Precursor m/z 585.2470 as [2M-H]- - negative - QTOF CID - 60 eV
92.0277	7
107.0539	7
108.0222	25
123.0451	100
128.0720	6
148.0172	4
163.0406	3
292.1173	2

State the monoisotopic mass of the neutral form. 293.1263
What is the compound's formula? C15H19NO5
Q: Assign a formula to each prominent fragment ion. 163.0406 C9H7O3-, 128.0720 C6H10NO2-, 123.0451 C7H7O2-, 108.0222 C6H4O2-, 92.0277 C6H4O-
Putative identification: 1-[2-(3-methoxyphenoxy)acetyl]-2-methylpyrrolidine-2-carboxylic acid
Enter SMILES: COc1cccc(OCC(=O)N2CCCC2(C)C(=O)O)c1
